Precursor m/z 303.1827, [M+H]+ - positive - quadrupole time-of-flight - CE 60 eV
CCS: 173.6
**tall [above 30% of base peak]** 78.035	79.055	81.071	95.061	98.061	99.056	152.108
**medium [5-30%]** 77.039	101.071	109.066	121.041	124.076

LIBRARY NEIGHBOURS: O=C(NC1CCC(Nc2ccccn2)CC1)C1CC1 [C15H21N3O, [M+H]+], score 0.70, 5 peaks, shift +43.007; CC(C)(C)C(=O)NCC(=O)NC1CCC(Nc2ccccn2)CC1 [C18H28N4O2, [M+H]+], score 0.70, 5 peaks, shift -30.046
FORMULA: C16H22N4O2
FRAGMENTS: 152.108 C9H14NO+, 99.056 C4H7N2O+, 95.061 C5H7N2+, 81.071 C6H9+, 78.035 C5H4N+
SMILES: O=C1CN(C(=O)C2CCC(Nc3ccccn3)CC2)CCN1
